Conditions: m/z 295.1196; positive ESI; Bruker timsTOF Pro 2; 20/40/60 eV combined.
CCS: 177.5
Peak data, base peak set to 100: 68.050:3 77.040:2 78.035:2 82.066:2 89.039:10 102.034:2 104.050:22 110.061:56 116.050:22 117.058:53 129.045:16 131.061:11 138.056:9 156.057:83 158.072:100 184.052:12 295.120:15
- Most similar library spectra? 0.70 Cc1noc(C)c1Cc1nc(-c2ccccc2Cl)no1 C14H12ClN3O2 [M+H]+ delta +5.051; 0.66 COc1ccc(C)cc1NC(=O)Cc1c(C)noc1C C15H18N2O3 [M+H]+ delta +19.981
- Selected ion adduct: [M+H]+
- What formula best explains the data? C16H14N4O2
- Fragment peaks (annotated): 158.072 C9H8N3+; 156.057 C9H6N3+; 117.058 C8H7N+; 116.050 C8H6N+; 110.061 C6H8NO+
- Write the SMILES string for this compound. c1(-c2ccc3cc[nH]c3c2)noc(Cc2c(C)noc2C)n1
